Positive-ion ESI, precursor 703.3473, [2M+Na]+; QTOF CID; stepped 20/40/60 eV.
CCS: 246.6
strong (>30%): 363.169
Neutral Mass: 340.1787
Formula: C20H24N2O3
